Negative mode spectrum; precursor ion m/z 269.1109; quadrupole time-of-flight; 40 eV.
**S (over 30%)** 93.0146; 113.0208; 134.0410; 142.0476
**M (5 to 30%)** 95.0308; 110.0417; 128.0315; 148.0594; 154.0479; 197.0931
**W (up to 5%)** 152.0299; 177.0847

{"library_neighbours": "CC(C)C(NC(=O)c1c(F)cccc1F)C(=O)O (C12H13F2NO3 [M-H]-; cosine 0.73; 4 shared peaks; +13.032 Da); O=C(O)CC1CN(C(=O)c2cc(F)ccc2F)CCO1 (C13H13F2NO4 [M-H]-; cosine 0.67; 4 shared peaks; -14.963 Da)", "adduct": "[M-H]-", "formula": "C13H16F2N2O2", "precursor_ion": "C13H15F2N2O2-", "fragments": "142.0476 C7H6F2N-; 113.0208 C6H3F2-; 93.0146 C6H2F-", "smiles": "O=C(O)CCN1CCN(c2cc(F)ccc2F)CC1"}
